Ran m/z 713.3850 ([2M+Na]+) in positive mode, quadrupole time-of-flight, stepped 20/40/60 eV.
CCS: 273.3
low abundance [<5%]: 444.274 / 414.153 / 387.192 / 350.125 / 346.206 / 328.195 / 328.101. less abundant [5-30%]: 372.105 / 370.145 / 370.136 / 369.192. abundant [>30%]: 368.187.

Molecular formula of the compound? C17H31NO4S. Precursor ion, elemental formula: C34H62N2NaO8S2+. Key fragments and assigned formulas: 368.187 C17H31NNaO4S+. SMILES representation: O=S1(=O)CCC(O)(CNC(=O)C2CCC(CCCC)CC2)CC1.
